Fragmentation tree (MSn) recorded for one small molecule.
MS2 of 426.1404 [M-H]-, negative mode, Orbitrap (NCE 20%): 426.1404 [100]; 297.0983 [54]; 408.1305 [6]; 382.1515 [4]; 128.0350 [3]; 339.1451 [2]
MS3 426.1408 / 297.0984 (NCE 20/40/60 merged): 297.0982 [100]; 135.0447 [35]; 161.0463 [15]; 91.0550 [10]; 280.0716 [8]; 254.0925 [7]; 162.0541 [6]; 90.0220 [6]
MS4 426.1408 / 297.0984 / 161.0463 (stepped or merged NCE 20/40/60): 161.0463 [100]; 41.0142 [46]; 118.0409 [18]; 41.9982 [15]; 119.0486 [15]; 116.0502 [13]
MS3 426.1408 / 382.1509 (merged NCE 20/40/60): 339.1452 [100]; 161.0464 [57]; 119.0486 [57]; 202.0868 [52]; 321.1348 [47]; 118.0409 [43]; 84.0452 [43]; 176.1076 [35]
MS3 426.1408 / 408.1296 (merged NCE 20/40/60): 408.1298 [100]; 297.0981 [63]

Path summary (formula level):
C20H20N5O6-, minus CO2 gives C19H20N5O4-
C20H20N5O6-, minus H2O gives C20H18N5O5-
FORMULA: C20H21N5O6
NAME: Pemetrexed (disodium hemipenta
SMILES: NC1=NC(=O)C2C(CCc3ccc(C(=O)NC(CCC(=O)O)C(=O)O)cc3)=CN=C2N1
